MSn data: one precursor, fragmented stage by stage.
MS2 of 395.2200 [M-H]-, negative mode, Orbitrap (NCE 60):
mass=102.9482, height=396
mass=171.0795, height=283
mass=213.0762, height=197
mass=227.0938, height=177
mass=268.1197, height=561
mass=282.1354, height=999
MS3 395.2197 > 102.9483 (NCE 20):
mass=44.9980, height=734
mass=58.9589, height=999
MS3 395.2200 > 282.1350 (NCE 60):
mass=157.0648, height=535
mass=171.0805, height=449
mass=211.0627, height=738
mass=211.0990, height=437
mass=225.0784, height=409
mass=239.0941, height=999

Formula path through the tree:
C21H27N6O2- -(C6H11NO)-> C15H16N5O-
{"formula": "C21H28N6O2", "smiles": "CNc1ncnc2cc(C(=O)N3CCN(CC(=O)N4CCCCC4)CC3)ccc12"}
